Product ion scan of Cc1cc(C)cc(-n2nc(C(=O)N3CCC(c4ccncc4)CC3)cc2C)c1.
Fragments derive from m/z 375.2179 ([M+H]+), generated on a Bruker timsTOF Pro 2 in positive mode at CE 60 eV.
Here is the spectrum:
91.0546/3;105.0706/3;115.0549/8;117.0703/7;129.0573/2;130.0652/2;142.0662/4;143.0736/10;144.0811/9;146.0968/2;155.0612/19;158.0970/6;169.0766/63;170.0846/75;183.0926/3;198.0796/5;213.1028/100
CCS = 200.1
